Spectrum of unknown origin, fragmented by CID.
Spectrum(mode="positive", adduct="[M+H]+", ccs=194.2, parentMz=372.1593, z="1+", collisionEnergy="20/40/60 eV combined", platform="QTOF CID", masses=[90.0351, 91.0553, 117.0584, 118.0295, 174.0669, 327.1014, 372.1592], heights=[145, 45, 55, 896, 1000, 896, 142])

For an [M+H]+ ion, the uncharged species has mass 372.1593 - 1.0073 = 371.1520 Da.
Mass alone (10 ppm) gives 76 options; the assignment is C19H22ClN5O, error +2.0 ppm, RDBE 11.
My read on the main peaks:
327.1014 C17H16ClN4O+, loss of dimethylamine or ethylamine (C2H7N)
174.0669 C9H8N3O+, loss of C10H15ClN2
117.0584 C8H7N+, loss of C11H16ClN4O
91.0553 C7H7+, loss of C12H16ClN5O; benzyl/tropylium
In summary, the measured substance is CCn1nnc2cc(C(=O)NCC(c3ccccc3Cl)N(C)C)ccc21, of composition C19H22ClN5O.
